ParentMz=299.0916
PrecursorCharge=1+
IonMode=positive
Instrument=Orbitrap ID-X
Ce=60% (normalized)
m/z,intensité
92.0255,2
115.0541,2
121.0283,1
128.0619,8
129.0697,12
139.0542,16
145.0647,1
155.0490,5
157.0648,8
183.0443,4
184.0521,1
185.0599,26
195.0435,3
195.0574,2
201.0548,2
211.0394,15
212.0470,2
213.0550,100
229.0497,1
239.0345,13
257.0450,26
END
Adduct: [M+H]+
Neutral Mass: 298.0841
Precursor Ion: C17H15O5+
Fragments: 257.0450 C14H9O5+; 239.0345 C14H7O4+; 213.0550 C13H9O3+; 211.0394 C13H7O3+; 195.0435 C13H7O2+; 185.0599 C12H9O2+; 183.0443 C12H7O2+
Formula: C17H14O5
Smiles: c1cc(C(=O)O)cc2c(=O)c3ccc(OC(C)C)cc3oc12
